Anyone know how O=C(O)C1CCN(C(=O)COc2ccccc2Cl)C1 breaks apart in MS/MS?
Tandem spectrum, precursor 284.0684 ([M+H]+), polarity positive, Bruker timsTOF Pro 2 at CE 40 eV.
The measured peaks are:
strong (>30%): 112.076 [C6H10NO+]
medium (5-30%): 114.055 [C5H8NO2+] 128.071 [C6H10NO2+] 141.011 [C7H6ClO+] 87.032 [C3H5NO2+] 113.015 [C6H6Cl+] 111.000 [C6H4Cl+] 115.063 [C5H9NO2+] 77.039 [C6H5+] 70.065 [C4H8N+]
weak (<5%): 98.060 [C5H8NO+] 157.074 [C7H11NO3+] 116.071 [C5H10NO2+] 110.060 [C6H8NO+] 85.053 [C4H7NO+] 68.050 [C4H6N+]
CCS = 161.8
